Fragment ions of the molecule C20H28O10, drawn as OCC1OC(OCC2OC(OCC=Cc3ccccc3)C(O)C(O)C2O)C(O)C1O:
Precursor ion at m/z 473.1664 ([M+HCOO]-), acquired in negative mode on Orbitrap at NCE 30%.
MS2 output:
data <- data.frame(mzs = c(293.0870, 161.0446, 159.0292, 149.0447, 143.0341, 131.0342, 125.0237, 113.0238, 101.0238, 97.0289, 89.0238, 85.0289, 73.0288, 71.0132, 59.0133, 44.9976),
  intensities = c(21, 86, 6, 23, 10, 36, 46, 27, 36, 7, 100, 8, 7, 73, 57, 85),
  ann = c("C11H17O9-", "C6H9O5-", "C6H7O5-", "C5H9O5-", "C6H7O4-", "C5H7O4-", "C6H5O3-", "C5H5O3-", "C4H5O3-", "C5H5O2-", "C3H5O3-", "C4H5O2-", "C3H5O2-", "C3H3O2-", "C2H3O2-", "CHO2-"))
